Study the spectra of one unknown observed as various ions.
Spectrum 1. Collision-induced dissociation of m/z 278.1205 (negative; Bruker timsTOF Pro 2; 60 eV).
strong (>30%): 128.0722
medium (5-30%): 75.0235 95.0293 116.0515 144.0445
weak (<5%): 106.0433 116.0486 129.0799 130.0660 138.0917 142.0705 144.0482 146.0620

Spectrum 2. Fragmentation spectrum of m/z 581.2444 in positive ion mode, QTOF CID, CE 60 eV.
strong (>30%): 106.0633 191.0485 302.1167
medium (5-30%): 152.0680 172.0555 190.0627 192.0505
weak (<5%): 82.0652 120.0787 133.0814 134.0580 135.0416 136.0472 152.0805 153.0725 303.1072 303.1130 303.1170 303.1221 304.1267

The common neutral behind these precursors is 279.1278 from 278.1205 as [M-H]-, 279.1276 from 581.2444 as [2M+Na]+.
- State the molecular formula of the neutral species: C15H18FNO3
- Exercise: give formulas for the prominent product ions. from the [M-H]- precursor, 144.0445 C9H6NO-; 128.0722 C6H10NO2-; 95.0293 C6H4F-; 75.0235 C6H3-
- Candidate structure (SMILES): O=C(CCc1ccccc1F)NC1(C(=O)O)CCCC1
